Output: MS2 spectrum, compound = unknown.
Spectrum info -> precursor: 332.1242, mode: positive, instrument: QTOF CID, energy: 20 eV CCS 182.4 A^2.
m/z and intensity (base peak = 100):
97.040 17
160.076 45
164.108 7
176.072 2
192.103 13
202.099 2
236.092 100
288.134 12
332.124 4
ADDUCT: [M+H]+
FORMULA: C16H17N3O5
SMILES: COC(C)(C(=O)O)C(=O)Nc1cccc(Cn2cccnc2=O)c1
